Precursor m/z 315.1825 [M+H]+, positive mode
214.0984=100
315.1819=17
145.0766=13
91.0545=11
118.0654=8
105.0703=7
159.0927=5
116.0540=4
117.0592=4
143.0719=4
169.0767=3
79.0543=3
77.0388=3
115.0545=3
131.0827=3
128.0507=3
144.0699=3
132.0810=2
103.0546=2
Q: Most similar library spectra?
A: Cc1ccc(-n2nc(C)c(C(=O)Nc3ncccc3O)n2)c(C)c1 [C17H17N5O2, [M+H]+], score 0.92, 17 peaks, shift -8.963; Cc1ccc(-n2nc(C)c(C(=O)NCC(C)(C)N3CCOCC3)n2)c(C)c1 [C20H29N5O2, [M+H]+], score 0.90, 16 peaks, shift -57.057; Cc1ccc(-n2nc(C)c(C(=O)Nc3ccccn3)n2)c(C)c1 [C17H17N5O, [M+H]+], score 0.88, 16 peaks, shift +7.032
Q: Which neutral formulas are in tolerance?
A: C12H25F3N4S (+0.1 ppm), C11H28Cl2N6 (-0.1 ppm), C8H24FN8O2P (+2.7 ppm), C17H22N4O2 (+3.0 ppm), C11H24F2N4O4 (-4.3 ppm); 28 CHNOPSFCl formulas within 10 ppm
Q: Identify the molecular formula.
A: C17H22N4O2
Q: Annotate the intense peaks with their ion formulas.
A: 214.0984 C12H12N3O+; 169.0767 C11H9N2+; 105.0703 C8H9+; 91.0545 C7H7+
Q: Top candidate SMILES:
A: n1c(C)c(C(=O)N2CCOCC2C)nn1-c1ccc(C)cc1C
Q: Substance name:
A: 4-[2-(2,4-dimethylphenyl)-5-methyl-2H-1,2,3-triazole-4-carbonyl]-3-methylmorpholine
Q: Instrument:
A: Bruker timsTOF Pro 2
Q: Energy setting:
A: stepped 20/40/60 eV
Q: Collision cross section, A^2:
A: 178.6
